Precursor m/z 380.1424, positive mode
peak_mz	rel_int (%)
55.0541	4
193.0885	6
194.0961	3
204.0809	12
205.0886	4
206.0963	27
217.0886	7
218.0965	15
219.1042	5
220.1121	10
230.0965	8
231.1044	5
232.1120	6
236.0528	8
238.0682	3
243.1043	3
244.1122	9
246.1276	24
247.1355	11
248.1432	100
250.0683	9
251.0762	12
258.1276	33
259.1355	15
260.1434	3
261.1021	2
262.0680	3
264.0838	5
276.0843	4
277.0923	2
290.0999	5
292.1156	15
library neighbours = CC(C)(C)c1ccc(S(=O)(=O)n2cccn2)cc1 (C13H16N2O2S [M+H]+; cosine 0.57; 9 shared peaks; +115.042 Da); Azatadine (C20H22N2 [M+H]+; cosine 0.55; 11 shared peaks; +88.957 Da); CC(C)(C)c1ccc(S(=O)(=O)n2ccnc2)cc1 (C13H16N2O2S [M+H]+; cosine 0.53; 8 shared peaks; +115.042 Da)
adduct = [M+H]+
candidate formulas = C20H23ClFNO3 (+0.2 ppm), C18H25ClF3NS (+0.8 ppm), C21H21N3O2S (-0.9 ppm), C16H24F2NO5P (-2.4 ppm), C14H23F5NO3P (+4.1 ppm); 52 CHNOPSFCl formulas within 5 ppm
formula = C21H21N3O2S
fragments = 258.1276 C19H16N+; 248.1432 C18H18N+; 206.0963 C15H12N+
smiles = NC1CCCN(c2c(C=C3SC(=O)NC3=O)cccc2-c2ccccc2)C1
instrument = Orbitrap ID-X
collision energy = 60% (normalized)
